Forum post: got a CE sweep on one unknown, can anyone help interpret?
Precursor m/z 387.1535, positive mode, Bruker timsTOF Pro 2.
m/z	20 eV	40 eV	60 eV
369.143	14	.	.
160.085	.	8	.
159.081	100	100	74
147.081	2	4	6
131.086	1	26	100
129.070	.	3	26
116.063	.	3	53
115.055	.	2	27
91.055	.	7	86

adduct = [M+H]+
fragments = 369.143 C18H20F3N2O3+; 131.086 C10H11+; 129.070 C10H9+; 91.055 C7H7+
formula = C18H21F3N2O4
smiles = Cc1cccc(CC(CNC(=O)C2CC(=O)N(CC(F)(F)F)C2)C(=O)O)c1
